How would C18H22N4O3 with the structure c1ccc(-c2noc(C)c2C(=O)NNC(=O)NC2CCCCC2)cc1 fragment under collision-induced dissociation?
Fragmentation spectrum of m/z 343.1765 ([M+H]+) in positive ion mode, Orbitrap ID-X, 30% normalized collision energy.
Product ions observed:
strong (>30%): 144.044 [C9H6NO+] 176.082 [C9H10N3O+] 186.055 [C11H8NO2+] 218.092 [C11H12N3O2+]
medium (5-30%): 343.173
weak (<5%): 160.075 [C10H10NO+] 204.065
